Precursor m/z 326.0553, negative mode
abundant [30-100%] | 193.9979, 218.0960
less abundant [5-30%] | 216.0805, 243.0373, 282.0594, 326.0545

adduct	[M-H]-
candidate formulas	C14H18ClN3S2 (-1.5 ppm), C9H18ClF3NO4P (+3.6 ppm), C16H13ClF3NO (-3.7 ppm), C8H15Cl2N7O3 (+3.8 ppm); 43 CHNOPSFCl formulas within 5 ppm
formula	C16H13ClF3NO
smiles	O=C(CCc1ccccc1)Nc1cc(C(F)(F)F)ccc1Cl
instrument	Orbitrap ID-X
collision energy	45% (normalized)
